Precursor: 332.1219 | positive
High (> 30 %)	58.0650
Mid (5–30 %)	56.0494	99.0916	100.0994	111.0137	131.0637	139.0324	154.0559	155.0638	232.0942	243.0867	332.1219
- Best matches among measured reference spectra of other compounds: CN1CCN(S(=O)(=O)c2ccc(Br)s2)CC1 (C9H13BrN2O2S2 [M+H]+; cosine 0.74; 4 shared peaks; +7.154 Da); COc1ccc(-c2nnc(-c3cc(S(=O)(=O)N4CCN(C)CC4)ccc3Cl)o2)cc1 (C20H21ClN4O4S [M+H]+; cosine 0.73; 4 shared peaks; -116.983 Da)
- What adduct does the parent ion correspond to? [M+H]+
- Proposed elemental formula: C12H21N5O2S2
- MS2 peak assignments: 155.0638 C7H11N2S+, 131.0637 C5H11N2S+, 58.0650 C3H8N+
- What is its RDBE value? 5
- Instrument: Orbitrap ID-X
- CE: NCE 20/30/60 merged
